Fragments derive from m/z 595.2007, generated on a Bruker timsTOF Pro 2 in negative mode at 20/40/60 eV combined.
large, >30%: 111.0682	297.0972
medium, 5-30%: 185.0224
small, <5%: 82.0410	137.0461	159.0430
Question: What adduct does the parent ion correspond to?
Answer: [2M-H]-
Question: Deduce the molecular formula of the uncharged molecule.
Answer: C13H13F3N4O
Question: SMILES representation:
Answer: Cc1nc(CNC(=O)Cc2cccc(C(F)(F)F)c2)n[nH]1
